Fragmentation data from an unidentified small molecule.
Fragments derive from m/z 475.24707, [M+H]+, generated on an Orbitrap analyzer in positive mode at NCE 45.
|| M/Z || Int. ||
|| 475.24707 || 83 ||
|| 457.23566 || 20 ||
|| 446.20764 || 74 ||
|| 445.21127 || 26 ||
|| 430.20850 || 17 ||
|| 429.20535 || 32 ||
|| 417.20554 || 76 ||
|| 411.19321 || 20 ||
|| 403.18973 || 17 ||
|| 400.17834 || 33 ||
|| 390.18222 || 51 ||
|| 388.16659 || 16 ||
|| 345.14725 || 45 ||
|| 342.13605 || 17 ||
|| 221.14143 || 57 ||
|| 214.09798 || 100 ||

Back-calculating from [M+H]+, 475.24707 - 1.0073 yields a neutral mass of 474.2398 Da.
The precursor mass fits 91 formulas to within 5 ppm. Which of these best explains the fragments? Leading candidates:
C25H35ClN4O3 +0.1 ppm, 72%
C22H38N2O7S -0.4 ppm, 76%
C24H35N4O4P +0.4 ppm, 78%
C21H39ClF3N2O2P +1.7 ppm, 79%
C26H30N6O3 +3.9 ppm, 94%
Fragment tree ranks C26H30N6O3 first (+3.9 ppm, RDBE 15).
Explained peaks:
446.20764 C24H26N6O3+, loss of C2H5
445.21127 C25H27N5O3+, loss of CH4N
429.20535 C24H25N6O2+, loss of ethanol (C2H6O)
417.20554 C23H25N6O2+, loss of C3H6O
400.17834 C23H22N5O2+, loss of C3H9NO
221.14143 C13H19NO2+, loss of C13H12N5O
214.09798 C12H12N3O+, loss of C14H19N3O2
Which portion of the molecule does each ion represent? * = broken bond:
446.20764 *Oc1cc(N2CCC(O)CC2)ccc1Nc1ncc2c(n1)N(C)c1ccccc1C(=O)N2C
429.20535 *c1cc(N2CCC(O)CC2)ccc1Nc1ncc2c(n1)N(C)c1ccccc1C(=O)N2C
221.14143 *c1ccc(N2CCC(O)CC2)cc1OCC
Classification: Phenylpiperidines
Final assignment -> XMD8-92, C26H30N6O3, CCOc1cc(N2CCC(O)CC2)ccc1Nc1ncc2c(n1)N(C)c1ccccc1C(=O)N2C
